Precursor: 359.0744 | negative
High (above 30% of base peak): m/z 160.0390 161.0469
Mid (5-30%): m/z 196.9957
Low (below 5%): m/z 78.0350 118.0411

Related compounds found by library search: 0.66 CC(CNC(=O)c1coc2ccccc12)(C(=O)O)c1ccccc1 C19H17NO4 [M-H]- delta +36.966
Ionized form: [M-H]-
Possible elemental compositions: C10H17FN2O11 (+0.1 ppm), C17H17ClN4OS (+1.4 ppm), C13H16N2O10 (+3.3 ppm); 132 CHNOPSFCl formulas within 10 ppm
Determine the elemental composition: C17H17ClN4OS
Label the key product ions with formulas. 161.0469 C7H5N4O-; 160.0390 C7H4N4O-
SMILES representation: CC(C)Sc1cccc(Cl)c1CNc1nnc(-c2ccncc2)o1
Instrument: Bruker timsTOF Pro 2
CE: 40 eV
Collision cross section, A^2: 186.0
